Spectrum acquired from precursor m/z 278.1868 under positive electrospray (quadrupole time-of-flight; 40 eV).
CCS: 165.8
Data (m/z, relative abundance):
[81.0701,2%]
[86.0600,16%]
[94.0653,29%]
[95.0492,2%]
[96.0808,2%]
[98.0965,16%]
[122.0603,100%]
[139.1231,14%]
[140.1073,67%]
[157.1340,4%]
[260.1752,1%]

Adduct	[M+H]+
Formula	C15H23N3O2
Groups	amide, tertiary amine, pyridine, piperazine
Smiles	CC(=O)N1CCN(Cc2nc(C)ccc2O)C(C)(C)C1
